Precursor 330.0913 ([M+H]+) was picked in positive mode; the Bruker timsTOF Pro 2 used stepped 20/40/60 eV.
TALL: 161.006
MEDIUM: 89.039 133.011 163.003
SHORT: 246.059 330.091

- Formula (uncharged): C16H15N3O3S
- SMILES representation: Cc1nnc(C2COCCN2C(=O)c2cc3ccccc3s2)o1
